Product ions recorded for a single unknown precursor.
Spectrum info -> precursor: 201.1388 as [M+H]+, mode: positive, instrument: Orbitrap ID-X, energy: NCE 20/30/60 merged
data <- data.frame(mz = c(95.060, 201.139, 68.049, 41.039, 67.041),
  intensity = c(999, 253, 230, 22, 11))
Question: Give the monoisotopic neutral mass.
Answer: 200.1313
Question: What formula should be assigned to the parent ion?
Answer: C13H17N2+
Question: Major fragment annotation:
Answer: 95.060 C5H7N2+
Question: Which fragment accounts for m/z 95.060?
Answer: C5H7N2+
Question: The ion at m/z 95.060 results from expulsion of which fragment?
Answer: C8H10
Question: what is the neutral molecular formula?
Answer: C13H16N2
Question: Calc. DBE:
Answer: 7
Question: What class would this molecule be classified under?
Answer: Benzene and substituted derivatives / Xylenes
Question: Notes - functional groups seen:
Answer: benzene ring; imidazole
Question: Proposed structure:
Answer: Cc1cccc(C(C)c2cnc[nH]2)c1C
Question: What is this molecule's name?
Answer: 4-[(1S)-1-(2,3-dimethylphenyl)ethyl]-1H-imidazole
